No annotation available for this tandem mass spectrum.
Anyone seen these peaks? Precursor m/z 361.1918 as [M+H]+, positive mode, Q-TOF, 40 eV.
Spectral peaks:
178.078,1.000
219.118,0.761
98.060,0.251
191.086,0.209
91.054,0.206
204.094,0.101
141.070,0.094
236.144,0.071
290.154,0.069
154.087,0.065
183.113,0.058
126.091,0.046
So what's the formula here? C23H24N2O2. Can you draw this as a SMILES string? O=C1CCC(C(=O)NCC2CC3c4ccccc4C2c2ccccc23)CN1.
